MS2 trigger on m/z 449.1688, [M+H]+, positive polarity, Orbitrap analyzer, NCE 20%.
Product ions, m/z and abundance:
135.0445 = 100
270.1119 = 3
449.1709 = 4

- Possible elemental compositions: C16H29ClF3N4O3P (-0.6 ppm), C23H23F3N2O4 (+1.2 ppm), C24H30FO3PS (-4.9 ppm); 119 CHNOPSFCl formulas within 5 ppm
- Which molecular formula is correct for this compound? C23H23F3N2O4
- Assign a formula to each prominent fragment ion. 135.0445 C8H7O2+
- Class-specific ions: 135.0445 = methylenedioxybenzyl or methoxybenzoyl
- Structure, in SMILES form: CC1(C(=O)NCc2ccc3c(c2)OCO3)CCN(C(=O)c2ccccc2C(F)(F)F)CC1
- Proper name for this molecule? N-[(2H-1,3-BENZODIOXOL-5-YL)METHYL]-4-METHYL-1-[2-(TRIFLUOROMETHYL)BENZOYL]PIPERIDINE-4-CARBOXAMIDE
